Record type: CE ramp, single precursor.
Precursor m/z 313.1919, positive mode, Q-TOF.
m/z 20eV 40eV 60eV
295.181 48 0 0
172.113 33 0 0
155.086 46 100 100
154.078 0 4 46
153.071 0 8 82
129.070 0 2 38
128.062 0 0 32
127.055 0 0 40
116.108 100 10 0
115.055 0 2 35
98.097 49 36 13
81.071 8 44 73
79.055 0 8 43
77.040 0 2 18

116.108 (C6H14NO+) rules the low-energy spectrum, and 155.086 (C12H11+) rules the high-energy one.
adduct: [M+H]+
fragments: 295.181 C19H23N2O+, 172.113 C12H14N+, 155.086 C12H11+, 154.078 C12H10+, 153.071 C12H9+, 129.070 C10H9+, 128.062 C10H8+, 127.055 C10H7+
formula: C19H24N2O2
smiles: O=C(NCCc1cccc2ccccc12)NCC1CCCC1O
